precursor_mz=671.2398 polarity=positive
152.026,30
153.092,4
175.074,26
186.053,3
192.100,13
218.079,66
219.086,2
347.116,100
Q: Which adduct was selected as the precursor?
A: [2M+Na]+
Q: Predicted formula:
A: C14H20N4O3S
Q: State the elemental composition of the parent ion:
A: C28H40N8NaO6S2+
Q: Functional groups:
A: methoxy, urea, furan
Q: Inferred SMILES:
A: CCc1ccc(C(COC)NC(=O)Nc2nnc(CC)s2)o1
Q: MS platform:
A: Bruker timsTOF Pro 2
Q: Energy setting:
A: 40 eV
Q: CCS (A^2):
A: 267.9
